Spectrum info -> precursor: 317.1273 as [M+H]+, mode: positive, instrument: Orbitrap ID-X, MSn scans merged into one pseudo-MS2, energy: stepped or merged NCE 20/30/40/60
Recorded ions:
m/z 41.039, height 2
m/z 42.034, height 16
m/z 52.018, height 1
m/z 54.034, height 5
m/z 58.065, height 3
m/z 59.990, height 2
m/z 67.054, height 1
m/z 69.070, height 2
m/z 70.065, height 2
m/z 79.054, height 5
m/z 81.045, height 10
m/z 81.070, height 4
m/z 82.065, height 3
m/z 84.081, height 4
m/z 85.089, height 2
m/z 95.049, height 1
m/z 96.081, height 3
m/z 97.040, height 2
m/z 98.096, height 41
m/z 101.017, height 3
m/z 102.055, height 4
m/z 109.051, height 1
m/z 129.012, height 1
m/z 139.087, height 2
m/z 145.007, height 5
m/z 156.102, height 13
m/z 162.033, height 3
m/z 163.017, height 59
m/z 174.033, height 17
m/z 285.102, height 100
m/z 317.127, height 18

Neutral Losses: CH4O (methanol) to 285.102
Formula: C12H20N4O4S
Smiles: COC(=O)N1CCC(CNS(=O)(=O)c2cn(C)cn2)CC1
